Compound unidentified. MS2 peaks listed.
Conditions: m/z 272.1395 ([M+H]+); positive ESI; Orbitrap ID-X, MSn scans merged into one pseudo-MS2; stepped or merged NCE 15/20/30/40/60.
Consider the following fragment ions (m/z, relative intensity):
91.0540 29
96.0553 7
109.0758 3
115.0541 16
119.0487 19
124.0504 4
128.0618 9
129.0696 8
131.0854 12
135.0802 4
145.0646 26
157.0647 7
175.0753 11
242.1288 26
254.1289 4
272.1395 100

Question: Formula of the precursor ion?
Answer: C15H18N3O2+
Question: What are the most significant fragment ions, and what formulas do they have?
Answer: 242.1288 C14H16N3O+, 175.0753 C11H11O2+, 145.0646 C10H9O+, 131.0854 C10H11+, 128.0618 C10H8+, 119.0487 C8H7O+, 115.0541 C9H7+, 91.0540 C7H7+
Question: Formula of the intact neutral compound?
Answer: C15H17N3O2
Question: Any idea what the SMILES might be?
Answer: Cn1cc(NC(=O)c2cccc(C3CCOC3)c2)cn1
